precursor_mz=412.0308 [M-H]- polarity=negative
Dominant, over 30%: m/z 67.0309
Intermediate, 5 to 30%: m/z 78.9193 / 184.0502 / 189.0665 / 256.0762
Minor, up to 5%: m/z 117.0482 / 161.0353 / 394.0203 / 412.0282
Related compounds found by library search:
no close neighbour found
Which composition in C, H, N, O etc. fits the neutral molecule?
C19H16BrN3O3
Precursor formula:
C19H15BrN3O3-
Characteristic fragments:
78.9193 = bromide
Output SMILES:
CCOC(=O)c1ccc(-n2ccnc2)c(NC(=O)c2cccc(Br)c2)c1
What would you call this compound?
ethyl 3-(3-bromobenzamido)-4-(1H-imidazol-1-yl)benzoate
Instrument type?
Bruker timsTOF Pro 2
CE:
40 eV
Collision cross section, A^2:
193.3
